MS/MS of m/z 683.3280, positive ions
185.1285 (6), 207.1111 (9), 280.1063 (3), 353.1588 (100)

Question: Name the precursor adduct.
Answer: [2M+Na]+
Question: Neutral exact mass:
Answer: 330.1692
Question: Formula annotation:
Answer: C17H22N4O3
Question: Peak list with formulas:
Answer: 353.1588 C17H22N4NaO3+, 207.1111 C9H16N2NaO2+, 185.1285 C9H17N2O2+
Question: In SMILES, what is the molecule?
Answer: CNC(=O)CC1(O)CCCN(Cc2nc(-c3ccccc3)no2)C1
Question: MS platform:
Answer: Bruker timsTOF Pro 2
Question: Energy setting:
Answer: stepped 20/40/60 eV
Question: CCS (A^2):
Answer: 245.9
